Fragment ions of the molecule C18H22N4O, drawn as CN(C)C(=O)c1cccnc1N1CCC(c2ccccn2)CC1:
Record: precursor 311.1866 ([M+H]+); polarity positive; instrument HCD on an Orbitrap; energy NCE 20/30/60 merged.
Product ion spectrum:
# strong [over 30%]
248.118 [C16H14N3+]; 266.129 [C16H16N3O+]; 311.187 [C18H23N4O+]
# medium [5 to 30%]
80.049 [C5H6N+]; 108.044 [C6H6NO+]; 117.057 [C8H7N+]; 118.065 [C8H8N+]; 131.060 [C8H7N2+]; 132.081 [C9H10N+]; 135.055 [C7H7N2O+]; 144.081 [C10H10N+]; 161.071 [C9H9N2O+]; 169.076 [C11H9N2+]; 187.087 [C11H11N2O+]
# weak [up to 5%]
130.065 [C9H8N+]; 238.098 [C14H12N3O+]
